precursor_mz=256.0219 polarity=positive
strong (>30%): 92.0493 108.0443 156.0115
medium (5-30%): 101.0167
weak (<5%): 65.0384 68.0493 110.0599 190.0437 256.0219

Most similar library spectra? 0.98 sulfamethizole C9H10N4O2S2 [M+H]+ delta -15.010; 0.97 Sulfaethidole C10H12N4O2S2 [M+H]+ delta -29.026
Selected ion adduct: [M+H]+
Which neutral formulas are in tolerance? C6H10FN3O3S2 (-0.5 ppm), C7H14NO3PS2 (-2.5 ppm), C8H5F4NO4 (-3.3 ppm), C9H9N3O2S2 (+3.9 ppm); 14 CHNOPSFCl formulas within 5 ppm
Neutral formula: C9H9N3O2S2
Annotate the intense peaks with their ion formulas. 156.0115 C6H6NO2S+; 101.0167 C3H5N2S+; 92.0493 C6H6N+
Identify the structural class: Benzene and substituted derivatives / Benzenesulfonamides
Identity: sulfathiazole
Structure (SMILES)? Nc1ccc(S(=O)(=O)Nc2nccs2)cc1
Which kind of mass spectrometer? Orbitrap ID-X
Which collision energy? NCE 30
